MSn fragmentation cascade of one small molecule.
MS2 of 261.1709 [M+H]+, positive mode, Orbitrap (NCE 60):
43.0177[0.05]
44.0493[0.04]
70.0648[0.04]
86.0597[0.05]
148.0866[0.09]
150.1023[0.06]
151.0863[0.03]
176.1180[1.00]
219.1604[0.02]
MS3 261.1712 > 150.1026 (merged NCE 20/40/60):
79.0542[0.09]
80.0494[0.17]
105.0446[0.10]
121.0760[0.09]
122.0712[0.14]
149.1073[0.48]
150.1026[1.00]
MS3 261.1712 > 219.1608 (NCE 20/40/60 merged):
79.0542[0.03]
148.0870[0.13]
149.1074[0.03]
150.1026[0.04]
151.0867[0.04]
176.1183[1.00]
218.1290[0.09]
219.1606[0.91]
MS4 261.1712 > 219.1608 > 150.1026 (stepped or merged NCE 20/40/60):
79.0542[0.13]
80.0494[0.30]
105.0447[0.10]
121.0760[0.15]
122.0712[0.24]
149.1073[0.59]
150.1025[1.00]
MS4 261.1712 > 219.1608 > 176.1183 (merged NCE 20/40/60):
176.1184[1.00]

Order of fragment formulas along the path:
C14H21N4O+ -(C6H9NO)-> C8H12N3+
C14H21N4O+ -(C2H2O)-> C12H19N4+ -(C4H7N)-> C8H12N3+
C14H21N4O+ -(C2H2O)-> C12H19N4+ -(C2H5N)-> C10H14N3+
Assigned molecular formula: C14H20N4O. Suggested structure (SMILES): CC(=O)N1CCN(c2ncc3c(n2)CCCC3)CC1.
